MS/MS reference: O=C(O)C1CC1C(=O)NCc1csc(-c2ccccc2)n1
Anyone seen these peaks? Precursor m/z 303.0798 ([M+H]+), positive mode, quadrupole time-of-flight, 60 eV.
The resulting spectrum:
70.996/69%|77.039/12% C6H5+|103.055/3%|104.050/100%|113.024/18% C5H5O3+|147.027/5%|174.038/15% C10H8NS+
CCS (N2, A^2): 165.9
